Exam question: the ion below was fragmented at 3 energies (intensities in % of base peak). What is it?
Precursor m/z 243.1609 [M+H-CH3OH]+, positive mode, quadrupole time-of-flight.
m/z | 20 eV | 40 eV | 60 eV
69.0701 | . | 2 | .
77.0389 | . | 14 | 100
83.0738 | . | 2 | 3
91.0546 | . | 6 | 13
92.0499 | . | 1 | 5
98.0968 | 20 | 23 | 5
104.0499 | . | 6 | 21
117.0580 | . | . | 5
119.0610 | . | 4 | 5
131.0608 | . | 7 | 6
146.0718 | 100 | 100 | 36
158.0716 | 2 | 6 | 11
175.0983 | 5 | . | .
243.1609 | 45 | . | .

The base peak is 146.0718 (C8H8N3+) when the collision energy is low and 77.0389 (C6H5+) when it is high.
Which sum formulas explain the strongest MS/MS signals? 158.0716 C9H8N3+; 146.0718 C8H8N3+; 98.0968 C6H12N+; 77.0389 C6H5+
What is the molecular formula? C15H22N4O
Structure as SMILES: CCC(C)(CNCc1nncn1-c1ccccc1)OC
